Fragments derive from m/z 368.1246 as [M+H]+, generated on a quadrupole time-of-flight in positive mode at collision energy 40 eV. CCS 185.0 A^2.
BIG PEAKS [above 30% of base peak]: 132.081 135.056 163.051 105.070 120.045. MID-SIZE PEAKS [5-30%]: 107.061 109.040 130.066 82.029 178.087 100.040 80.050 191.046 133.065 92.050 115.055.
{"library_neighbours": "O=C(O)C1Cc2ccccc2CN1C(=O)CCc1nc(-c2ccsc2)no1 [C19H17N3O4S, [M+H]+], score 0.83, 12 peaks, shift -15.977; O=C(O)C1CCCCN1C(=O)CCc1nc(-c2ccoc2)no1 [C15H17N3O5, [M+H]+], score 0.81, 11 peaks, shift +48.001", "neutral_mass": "367.1168", "formula": "C19H17N3O5", "fragments": "163.051 C8H7N2O2+, 135.056 C7H7N2O+, 132.081 C9H10N+, 107.061 C6H7N2+, 105.070 C8H9+", "smiles": "O=C(O)C1Cc2ccccc2CN1C(=O)CCc1nc(-c2ccoc2)no1", "name": "2-{3-[3-(furan-3-yl)-1,2,4-oxadiazol-5-yl]propanoyl}-1,2,3,4-tetrahydroisoquinoline-3-carboxylic acid"}
